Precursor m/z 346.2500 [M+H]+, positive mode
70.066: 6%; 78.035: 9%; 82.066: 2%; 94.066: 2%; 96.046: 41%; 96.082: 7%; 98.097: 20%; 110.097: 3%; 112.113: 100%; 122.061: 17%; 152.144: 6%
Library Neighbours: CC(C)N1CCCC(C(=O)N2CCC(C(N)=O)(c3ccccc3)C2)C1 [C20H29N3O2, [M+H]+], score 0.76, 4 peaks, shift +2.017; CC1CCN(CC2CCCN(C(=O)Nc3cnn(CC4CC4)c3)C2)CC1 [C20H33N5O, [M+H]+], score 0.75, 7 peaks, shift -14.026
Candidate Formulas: C13H31N9S (+1.2 ppm), C18H36NO3P (-1.6 ppm), C19H36ClNO2 (-2.1 ppm), C20H31N3O2 (+3.2 ppm), C17H32F5N (-8.0 ppm); 13 CHNOPSFCl formulas within 10 ppm
Formula: C20H31N3O2
Fragments: 112.113 C7H14N+, 98.097 C6H12N+, 96.046 C5H6NO+
Rdbe: 7
Groups: amide; tertiary amine; pyridine; piperidine
Smiles: CC1CCN(CC2CCCN(C(=O)C(C)Oc3cccnc3)C2)CC1
Instrument: Bruker timsTOF Pro 2
Collision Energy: 60 eV
